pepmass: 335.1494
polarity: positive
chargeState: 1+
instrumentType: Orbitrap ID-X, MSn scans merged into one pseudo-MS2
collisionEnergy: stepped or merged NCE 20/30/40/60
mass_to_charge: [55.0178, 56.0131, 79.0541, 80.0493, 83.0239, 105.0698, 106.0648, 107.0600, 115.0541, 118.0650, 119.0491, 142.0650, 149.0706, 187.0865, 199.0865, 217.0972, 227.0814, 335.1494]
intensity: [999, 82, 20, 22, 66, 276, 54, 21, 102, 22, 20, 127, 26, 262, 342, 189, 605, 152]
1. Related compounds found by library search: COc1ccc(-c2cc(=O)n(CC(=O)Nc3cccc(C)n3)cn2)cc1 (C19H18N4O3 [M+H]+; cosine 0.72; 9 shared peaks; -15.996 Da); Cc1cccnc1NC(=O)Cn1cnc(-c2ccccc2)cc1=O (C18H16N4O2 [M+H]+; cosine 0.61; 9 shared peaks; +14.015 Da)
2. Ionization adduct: [M+H]+
3. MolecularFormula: C19H18N4O2
4. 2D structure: Cc1ccc(-c2cc(=O)n(CC(=O)NCc3ccncc3)cn2)cc1
